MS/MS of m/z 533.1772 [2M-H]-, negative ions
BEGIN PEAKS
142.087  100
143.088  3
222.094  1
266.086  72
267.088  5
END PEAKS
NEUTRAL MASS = 267.0929
FORMULA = C13H17NO3S
FRAGMENTS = 266.086 C13H16NO3S-; 142.087 C7H12NO2-
SMILES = O=C(O)CCC1CCN(C(=O)Cc2ccsc2)C1
INSTRUMENT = Bruker timsTOF Pro 2
COLLISION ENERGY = 40 eV
CCS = 222.7
